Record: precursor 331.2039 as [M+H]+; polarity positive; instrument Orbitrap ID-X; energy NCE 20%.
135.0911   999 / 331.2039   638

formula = C17H23FN6
fragments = 135.0911 C8H11N2+
rdbe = 9
groups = tertiary amine, piperazine, pyrazole, pyrimidine, aryl fluoride
smiles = Cc1ncnc(N2CCN(Cc3c4c(nn3C)CCC4)CC2)c1F
